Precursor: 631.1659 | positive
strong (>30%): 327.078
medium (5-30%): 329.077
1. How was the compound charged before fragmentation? [2M+Na]+
2. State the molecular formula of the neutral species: C15H16N2O3S
3. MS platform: Bruker timsTOF Pro 2
4. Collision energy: 20 eV
5. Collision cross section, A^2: 243.7
